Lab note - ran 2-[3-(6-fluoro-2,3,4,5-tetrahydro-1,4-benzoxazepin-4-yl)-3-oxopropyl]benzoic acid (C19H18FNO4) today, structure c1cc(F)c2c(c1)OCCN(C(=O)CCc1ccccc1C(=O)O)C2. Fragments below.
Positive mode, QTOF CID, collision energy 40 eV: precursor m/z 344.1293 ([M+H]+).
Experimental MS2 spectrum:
m/z: 77.040,103.055,115.055,123.061,129.071,130.066,131.050,133.066,151.056,158.060,158.098,159.045,160.077,166.067,168.083,174.092,202.088,298.125
Intensity: 0.03,0.21,0.04,0.04,0.03,0.13,1.00,0.18,0.13,0.05,0.05,0.22,0.04,0.03,0.12,0.29,0.88,0.09
